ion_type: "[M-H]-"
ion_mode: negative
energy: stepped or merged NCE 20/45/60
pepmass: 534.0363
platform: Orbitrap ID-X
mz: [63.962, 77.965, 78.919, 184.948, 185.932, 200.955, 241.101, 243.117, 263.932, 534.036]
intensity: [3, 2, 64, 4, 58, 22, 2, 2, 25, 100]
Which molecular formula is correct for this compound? C27H22BrNO4S. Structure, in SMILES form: COc1ccc(Br)cc1S(=O)(=O)NC(=O)C=Cc1ccccc1Cc1ccc2ccccc2c1.
